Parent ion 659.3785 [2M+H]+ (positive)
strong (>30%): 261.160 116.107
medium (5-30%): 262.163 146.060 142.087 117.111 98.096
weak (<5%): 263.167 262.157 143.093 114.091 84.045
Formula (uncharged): C17H23N5O2
Structural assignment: CC1CN(C(=O)NCc2ccc(Cn3cncn3)cc2)CC(C)O1
Instrument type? Bruker timsTOF Pro 2
CE: 60 eV
Collision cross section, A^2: 256.9
